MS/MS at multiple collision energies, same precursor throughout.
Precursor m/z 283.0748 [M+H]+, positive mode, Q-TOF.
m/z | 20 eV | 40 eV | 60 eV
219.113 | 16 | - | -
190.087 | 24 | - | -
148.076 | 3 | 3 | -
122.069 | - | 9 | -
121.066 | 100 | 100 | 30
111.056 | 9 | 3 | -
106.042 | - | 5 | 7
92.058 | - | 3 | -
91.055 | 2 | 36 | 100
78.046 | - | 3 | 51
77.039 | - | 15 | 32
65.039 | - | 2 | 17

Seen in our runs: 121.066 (C8H9O+) tops the low-energy scan, 91.055 (C7H7+) tops the high-energy scan.
1. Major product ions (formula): 121.066 C8H9O+; 91.055 C7H7+; 78.046 C6H6+; 77.039 C6H5+; 65.039 C5H5+
2. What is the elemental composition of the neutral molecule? C12H14N2O4S
3. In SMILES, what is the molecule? COc1cccc(CS(=O)(=O)Nc2cc(C)on2)c1
